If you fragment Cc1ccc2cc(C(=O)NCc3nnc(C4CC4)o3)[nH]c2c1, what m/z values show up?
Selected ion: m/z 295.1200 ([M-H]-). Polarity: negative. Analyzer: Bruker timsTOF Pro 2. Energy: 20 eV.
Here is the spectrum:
Major (above 30% of base peak): m/z 109.040 [C5H5N2O-] 211.075 295.120 [C16H15N4O2-]
Moderate (5-30%): m/z 185.073 [C11H9N2O-]
Minor (below 5%): m/z 279.097
CCS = 185.3
